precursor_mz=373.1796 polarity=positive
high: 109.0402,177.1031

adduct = [M+H]+
neutral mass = 372.1717
formula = C20H25ClN4O
precursor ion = C20H26ClN4O+
fragments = 177.1031 C10H13N2O+, 109.0402 C5H5N2O+
smiles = Cc1c(C(=O)NC2CCN(c3ccc(Cl)cc3)C2)cnn1C1CCCC1
instrument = Bruker timsTOF Pro 2
collision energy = 40 eV
ccs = 199.7
